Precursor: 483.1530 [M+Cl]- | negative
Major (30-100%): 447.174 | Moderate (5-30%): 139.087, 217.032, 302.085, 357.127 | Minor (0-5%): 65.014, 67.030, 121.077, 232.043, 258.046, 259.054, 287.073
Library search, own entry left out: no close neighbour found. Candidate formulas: C21H23F3N6O2 (+0.3 ppm), C17H35Cl2FN4O2S (-1.3 ppm), C24H25FN6S (-2.1 ppm), C13H30FN6O8P (-2.4 ppm), C17H31F3N2O6S (-4.2 ppm); 103 CHNOPSFCl formulas within 5 ppm. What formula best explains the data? C21H23F3N6O2. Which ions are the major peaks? 447.174 C21H22F3N6O2-; 259.054 C11H5F2N6-. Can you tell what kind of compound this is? Purines and purine derivatives. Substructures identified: alcohol, aniline nitrogen, benzene ring, imidazole, pyrimidine, aryl fluoride. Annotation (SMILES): c1(Nc2nc3cnc(NC4CCC(O)CC4)nc3n2C2CCOC2)c(F)cc(F)cc1F. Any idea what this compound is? Tanzisertib. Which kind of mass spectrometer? Orbitrap ID-X. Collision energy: stepped or merged NCE 15/20/60.
